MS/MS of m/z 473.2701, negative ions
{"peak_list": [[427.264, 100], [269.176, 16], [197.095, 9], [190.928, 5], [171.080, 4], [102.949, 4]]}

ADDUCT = [M+HCOO]-
NEUTRAL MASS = 428.2722
FORMULA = C23H36N6S
CLASS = Organoheterocyclic compounds > Diazinanes > Piperazines
SMILES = CCN(CC)CCNC(=S)Nc1ccc2nc(N3CCN(CC)CC3)cc(C)c2c1
NAME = D-I03
INSTRUMENT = Orbitrap ID-X
COLLISION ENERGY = NCE 15/20/60 merged
